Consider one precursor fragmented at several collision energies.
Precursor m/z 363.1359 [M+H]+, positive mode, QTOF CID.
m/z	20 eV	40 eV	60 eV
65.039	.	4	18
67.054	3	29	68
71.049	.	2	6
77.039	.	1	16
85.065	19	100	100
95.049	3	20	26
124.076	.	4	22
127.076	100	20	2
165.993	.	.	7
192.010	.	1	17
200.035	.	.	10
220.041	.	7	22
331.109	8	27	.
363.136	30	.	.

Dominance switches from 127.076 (C7H11O2+) to 85.065 (C5H9O+) across the collision energy range.
Q: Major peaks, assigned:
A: 331.109 C15H18F3N2OS+, 220.041 C9H9F3NS+, 192.010 C7H5F3NS+, 127.076 C7H11O2+, 124.076 C7H10NO+, 95.049 C6H7O+, 85.065 C5H9O+, 77.039 C6H5+
Q: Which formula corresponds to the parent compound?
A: C16H21F3N2O2S
Q: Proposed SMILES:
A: c1(C(F)(F)F)csc(C2CCN(C(=O)C3(CCOC)CC3)CC2)n1
